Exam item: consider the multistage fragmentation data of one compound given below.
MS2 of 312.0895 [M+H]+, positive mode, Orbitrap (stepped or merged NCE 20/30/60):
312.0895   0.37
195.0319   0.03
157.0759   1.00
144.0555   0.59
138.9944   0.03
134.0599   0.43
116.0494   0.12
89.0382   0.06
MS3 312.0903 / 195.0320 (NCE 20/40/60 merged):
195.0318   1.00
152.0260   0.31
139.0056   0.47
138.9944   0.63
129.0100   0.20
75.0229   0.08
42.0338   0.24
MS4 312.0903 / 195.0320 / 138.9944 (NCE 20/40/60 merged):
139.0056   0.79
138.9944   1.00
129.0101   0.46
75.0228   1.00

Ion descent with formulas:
C17H15ClN3O+, minus C8H7N gives C9H8ClN2O+, minus C2H4N2 gives C7H4ClO+
1. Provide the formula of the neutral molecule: C17H14ClN3O
2. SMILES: CC(=NNC(=O)c1ccc(Cl)cc1)c1ccc2[nH]ccc2c1
